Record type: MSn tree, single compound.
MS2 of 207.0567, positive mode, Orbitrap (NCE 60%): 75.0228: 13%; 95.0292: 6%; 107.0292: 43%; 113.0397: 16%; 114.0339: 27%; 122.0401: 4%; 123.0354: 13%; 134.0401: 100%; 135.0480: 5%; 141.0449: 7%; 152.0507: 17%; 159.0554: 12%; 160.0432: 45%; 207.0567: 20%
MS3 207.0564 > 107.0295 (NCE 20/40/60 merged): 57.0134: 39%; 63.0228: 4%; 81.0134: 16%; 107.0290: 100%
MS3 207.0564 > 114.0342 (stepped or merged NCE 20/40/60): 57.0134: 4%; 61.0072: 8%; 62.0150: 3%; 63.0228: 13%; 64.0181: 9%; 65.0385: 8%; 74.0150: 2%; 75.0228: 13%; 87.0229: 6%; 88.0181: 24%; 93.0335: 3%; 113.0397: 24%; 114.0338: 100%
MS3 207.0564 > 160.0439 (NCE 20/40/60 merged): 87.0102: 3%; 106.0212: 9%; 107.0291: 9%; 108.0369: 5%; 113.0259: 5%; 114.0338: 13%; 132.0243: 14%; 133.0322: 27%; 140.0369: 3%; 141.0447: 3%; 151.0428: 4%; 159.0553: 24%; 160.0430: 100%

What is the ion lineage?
C10H8FN2O2+ -(CH3O2)-> C9H5FN2+
adduct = [M+H]+
formula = C10H7FN2O2
smiles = O=C(O)c1ccn(-c2ccccc2F)n1
